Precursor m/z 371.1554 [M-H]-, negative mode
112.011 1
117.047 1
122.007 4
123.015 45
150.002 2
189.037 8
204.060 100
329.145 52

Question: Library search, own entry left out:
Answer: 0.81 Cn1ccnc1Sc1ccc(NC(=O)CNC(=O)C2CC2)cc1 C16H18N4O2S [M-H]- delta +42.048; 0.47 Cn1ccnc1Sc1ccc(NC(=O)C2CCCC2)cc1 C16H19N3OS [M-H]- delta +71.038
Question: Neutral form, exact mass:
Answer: 372.1620
Question: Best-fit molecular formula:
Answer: C19H24N4O2S
Question: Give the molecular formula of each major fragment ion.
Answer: 329.145 C17H21N4OS-; 204.060 C10H10N3S-; 123.015 C6H5NS-; 122.007 C6H4NS-
Question: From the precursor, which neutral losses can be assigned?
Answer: C2H2O (ketene) to 329.145
Question: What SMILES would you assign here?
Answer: CC(=O)NC1(C(=O)Nc2ccc(Sc3nccn3C)cc2)CCCCC1
Question: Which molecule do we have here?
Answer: 1-acetamido-N-{4-[(1-methyl-1H-imidazol-2-yl)sulfanyl]phenyl}cyclohexane-1-carboxamide
Question: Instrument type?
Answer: Bruker timsTOF Pro 2
Question: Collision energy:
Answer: 40 eV
Question: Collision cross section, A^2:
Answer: 197.9
